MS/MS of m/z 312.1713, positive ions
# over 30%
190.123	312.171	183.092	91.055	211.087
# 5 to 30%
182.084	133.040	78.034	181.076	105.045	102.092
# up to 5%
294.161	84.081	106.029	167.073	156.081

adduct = [M+H]+
candidate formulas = C18H21N3O2 (+2.1 ppm), C15H25ClF3N (+4.1 ppm), C13H19F2N7 (-9.6 ppm); 26 CHNOPSFCl formulas within 10 ppm
formula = C18H21N3O2
fragments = 211.087 C13H11N2O+, 190.123 C12H16NO+, 183.092 C12H11N2+, 182.084 C12H10N2+, 181.076 C12H9N2+, 133.040 C7H5N2O+, 91.055 C7H7+, 78.034 C5H4N+
rdbe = 10
smiles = O=C(Nc1cccnc1)C(c1ccccc1)N1CCC(O)CC1
instrument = Bruker timsTOF Pro 2
collision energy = 20/40/60 eV combined
ccs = 179.5
